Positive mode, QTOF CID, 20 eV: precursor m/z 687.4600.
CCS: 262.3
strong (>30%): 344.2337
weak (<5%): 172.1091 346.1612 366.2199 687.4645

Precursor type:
[2M+H]+
Neutral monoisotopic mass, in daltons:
343.2260
Formula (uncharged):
C20H29N3O2
Main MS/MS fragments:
344.2337 C20H30N3O2+
Structure, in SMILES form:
CC1(C)CCC(CC(=O)NC2CCN(C(N)=O)CC2)c2ccccc21
